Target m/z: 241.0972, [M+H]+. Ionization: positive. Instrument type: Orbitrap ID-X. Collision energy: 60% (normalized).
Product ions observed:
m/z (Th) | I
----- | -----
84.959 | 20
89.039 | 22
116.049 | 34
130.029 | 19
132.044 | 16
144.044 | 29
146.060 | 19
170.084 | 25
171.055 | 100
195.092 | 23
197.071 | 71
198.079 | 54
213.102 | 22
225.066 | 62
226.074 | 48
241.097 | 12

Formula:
C14H12N2O2
SMILES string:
CC(C)c1nc2c([nH]1)C(=O)C(=O)c1ccccc1-2
